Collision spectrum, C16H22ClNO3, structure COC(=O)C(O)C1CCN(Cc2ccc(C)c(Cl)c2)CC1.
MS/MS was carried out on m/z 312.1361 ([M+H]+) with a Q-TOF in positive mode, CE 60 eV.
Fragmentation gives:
Large (above 30% of base peak) | 139.0315,103.0548,77.0394
Medium (5-30%) | 102.0472
Small (below 5%) | 82.0660
